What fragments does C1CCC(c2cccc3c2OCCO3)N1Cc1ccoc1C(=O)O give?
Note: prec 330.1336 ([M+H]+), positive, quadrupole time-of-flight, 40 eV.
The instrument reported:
105.0710 (3) <C8H9+>
109.0290 (2) <C6H5O2+>
115.0549 (4) <C9H7+>
117.0706 (17) <C9H9+>
118.0419 (3) <C8H6O+>
125.0240 (16) <C6H5O3+>
133.0654 (9) <C9H9O+>
136.0400 (4) <C7H6NO2+>
145.0658 (12) <C10H9O+>
149.0606 (12) <C9H9O2+>
161.0603 (3) <C10H9O2+>
163.0760 (3) <C10H11O2+>
174.0684 (29) <C11H10O2+>
187.0765 (3) <C12H11O2+>
188.0839 (2) <C12H12O2+>
189.0916 (100) <C12H13O2+>
